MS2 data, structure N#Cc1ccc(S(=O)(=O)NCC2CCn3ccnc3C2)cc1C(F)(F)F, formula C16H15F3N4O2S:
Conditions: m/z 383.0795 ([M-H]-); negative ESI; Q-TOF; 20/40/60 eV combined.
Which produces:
80.0383 <0.02> (C4H4N2-)
121.0773 <0.05> (C7H9N2-)
170.0224 <0.14> (C8H3F3N-)
185.0334 <0.94>
186.0178 <0.07>
239.0808 <0.03>
319.1177 <0.34>
383.0798 <1.00> (C16H14F3N4O2S-)
CCS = 184.7
